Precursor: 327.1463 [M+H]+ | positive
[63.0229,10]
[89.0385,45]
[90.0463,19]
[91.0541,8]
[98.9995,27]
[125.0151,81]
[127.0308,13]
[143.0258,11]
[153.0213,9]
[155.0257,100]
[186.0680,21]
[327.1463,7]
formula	C16H23ClN2O3
precursor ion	C16H24ClN2O3+
fragments	186.0680 C9H13ClNO+; 155.0257 C8H8ClO+; 143.0258 C7H8ClO+; 127.0308 C7H8Cl+; 125.0151 C7H6Cl+; 98.9995 C5H4Cl+; 90.0463 C7H6+; 89.0385 C7H5+
smiles	COc1ccc(Cl)cc1CN(C)C(=O)NC1CCCOCC1
instrument	Orbitrap ID-X, MSn scans merged into one pseudo-MS2
collision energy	stepped or merged NCE 20/30/40/60
